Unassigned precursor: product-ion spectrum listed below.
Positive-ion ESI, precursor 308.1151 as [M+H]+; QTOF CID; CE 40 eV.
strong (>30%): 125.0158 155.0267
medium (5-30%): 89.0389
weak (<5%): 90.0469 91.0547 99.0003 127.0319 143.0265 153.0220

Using [M+H]+, the arithmetic 308.1151 - 1.0073 gives 307.1078 Da for M.
Elemental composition C15H18ClN3O2 (-3.0 ppm, RDBE 8), picked from 39 formulas within 10 ppm.
Fragment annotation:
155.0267 C8H8ClO+, loss of C7H11N3O
127.0319 C7H8Cl+, loss of C8H11N3O2
125.0158 C7H6Cl+, loss of C8H13N3O2; chlorobenzyl
99.0003 C5H4Cl+, loss of C10H15N3O2
89.0389 C7H5+, loss of C8H14ClN3O2
Likely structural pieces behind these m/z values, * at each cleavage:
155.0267 *Cc1ccc(Cl)cc1OC
127.0319 *Cc1ccc(Cl)cc1*
125.0158 *Cc1ccc(Cl)cc1*
Compound: 5-{1-[(4-chloro-2-methoxyphenyl)methyl]pyrrolidin-3-yl}-3-methyl-1,2,4-oxadiazole. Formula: C15H18ClN3O2. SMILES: COc1cc(Cl)ccc1CN1CCC(c2nc(C)no2)C1.
